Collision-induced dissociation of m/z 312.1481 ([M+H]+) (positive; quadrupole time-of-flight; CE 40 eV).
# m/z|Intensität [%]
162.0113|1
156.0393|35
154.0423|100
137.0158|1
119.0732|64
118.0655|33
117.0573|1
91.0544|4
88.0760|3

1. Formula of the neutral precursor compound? C15H22ClN3O2
2. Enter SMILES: c1(C(CNC(=O)NCC)N2CCOCC2)ccc(Cl)cc1
